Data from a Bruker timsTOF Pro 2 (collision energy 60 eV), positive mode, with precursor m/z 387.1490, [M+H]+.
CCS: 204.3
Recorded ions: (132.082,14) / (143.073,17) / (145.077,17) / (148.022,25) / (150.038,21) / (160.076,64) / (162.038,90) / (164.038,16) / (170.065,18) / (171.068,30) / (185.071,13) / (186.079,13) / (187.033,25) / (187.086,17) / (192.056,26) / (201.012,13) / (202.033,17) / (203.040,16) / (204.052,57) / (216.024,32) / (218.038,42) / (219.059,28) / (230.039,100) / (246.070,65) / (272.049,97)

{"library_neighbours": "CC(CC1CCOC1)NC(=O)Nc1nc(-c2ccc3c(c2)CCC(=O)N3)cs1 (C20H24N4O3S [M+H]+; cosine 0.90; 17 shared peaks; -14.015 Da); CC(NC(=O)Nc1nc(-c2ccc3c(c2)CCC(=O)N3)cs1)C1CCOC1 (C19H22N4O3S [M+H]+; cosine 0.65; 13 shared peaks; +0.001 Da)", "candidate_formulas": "C19H22N4O3S (+1.2 ppm), C16H29ClFO5P (-2.1 ppm), C16H20F6N2O2 (-3.0 ppm), C14H22F4N4O2S (+4.6 ppm); 120 CHNOPSFCl formulas within 10 ppm", "formula": "C19H22N4O3S", "smiles": "CCC1(CNC(=O)Nc2nc(-c3ccc4c(c3)CCC(=O)N4)cs2)COC1", "name": "3-[(3-ethyloxetan-3-yl)methyl]-1-[4-(2-oxo-1,2,3,4-tetrahydroquinolin-6-yl)-1,3-thiazol-2-yl]urea"}
